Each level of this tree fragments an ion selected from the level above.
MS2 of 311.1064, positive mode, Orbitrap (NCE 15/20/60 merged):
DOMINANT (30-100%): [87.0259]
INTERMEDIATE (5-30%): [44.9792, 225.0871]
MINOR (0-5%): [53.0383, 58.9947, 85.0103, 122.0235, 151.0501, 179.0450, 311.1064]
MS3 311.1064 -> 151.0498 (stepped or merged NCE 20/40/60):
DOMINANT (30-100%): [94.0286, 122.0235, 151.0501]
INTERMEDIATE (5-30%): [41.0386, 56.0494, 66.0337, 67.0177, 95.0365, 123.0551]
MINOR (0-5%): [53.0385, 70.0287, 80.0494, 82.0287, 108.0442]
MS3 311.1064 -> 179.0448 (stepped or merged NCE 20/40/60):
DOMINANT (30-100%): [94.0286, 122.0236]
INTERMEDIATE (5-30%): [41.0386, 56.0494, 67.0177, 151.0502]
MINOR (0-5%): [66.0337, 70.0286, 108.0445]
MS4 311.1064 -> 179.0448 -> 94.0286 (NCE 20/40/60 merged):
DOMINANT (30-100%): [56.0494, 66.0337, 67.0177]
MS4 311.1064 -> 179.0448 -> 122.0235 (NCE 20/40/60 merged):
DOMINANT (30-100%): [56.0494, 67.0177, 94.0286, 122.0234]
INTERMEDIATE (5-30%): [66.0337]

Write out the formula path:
C14H19N2O4S+ -(C7H12O2S)-> C7H7N2O2+
C14H19N2O4S+ -(C6H12OS)-> C8H7N2O3+ -(C3H3NO2)-> C5H4NO+
C14H19N2O4S+ -(C6H12OS)-> C8H7N2O3+ -(C2H3NO)-> C6H4NO2+
adduct: [M+H]+
formula: C14H18N2O4S
smiles: CCOC(=O)CNC(=O)c1ccnc(OC2CCSC2)c1
